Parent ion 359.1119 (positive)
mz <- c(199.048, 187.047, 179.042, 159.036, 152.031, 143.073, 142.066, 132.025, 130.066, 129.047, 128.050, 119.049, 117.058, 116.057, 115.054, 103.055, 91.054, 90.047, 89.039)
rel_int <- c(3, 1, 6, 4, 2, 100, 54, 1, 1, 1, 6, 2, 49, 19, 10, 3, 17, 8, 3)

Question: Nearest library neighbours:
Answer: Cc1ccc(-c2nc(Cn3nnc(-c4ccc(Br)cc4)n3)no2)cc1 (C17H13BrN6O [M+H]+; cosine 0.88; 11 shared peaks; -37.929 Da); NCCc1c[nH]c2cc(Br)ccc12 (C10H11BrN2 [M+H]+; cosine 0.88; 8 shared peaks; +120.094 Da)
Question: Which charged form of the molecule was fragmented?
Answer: [M+H]+
Question: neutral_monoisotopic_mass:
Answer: 358.1041
Question: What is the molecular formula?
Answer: C18H13F3N4O
Question: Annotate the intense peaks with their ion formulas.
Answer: 179.042 C9H5F2N2+, 159.036 C9H4FN2+, 91.054 C7H7+, 89.039 C7H5+
Question: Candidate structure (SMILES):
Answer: Cc1ccc(-c2nc(Cn3c(C(F)(F)F)nc4ccccc43)no2)cc1
Question: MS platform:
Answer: Bruker timsTOF Pro 2
Question: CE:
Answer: 60 eV
Question: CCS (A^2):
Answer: 179.2
